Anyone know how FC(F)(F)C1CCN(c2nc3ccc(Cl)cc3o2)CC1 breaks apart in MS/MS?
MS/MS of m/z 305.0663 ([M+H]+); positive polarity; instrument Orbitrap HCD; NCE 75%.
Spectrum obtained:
#Mass	Intensity	Annotation
169.0161	1000	C7H6ClN2O+
126.9941	777
98.9991	732
168.0083	684	C7H5ClN2O+
97.0443	674	C6H6F+
181.0162	663	C8H6ClN2O+
134.0471	492	C7H6N2O+
167.0131	333
77.0193	309	C3H3F2+
305.0668	212	C13H13ClF3N2O+
95.0487	189
193.0163	147	C9H6ClN2O+
245.0478	143	C13H10ClN2O+
152.9974	136	C7H4ClNO+
67.0538	121	C5H7+
139.0055	111	C6H4ClN2+
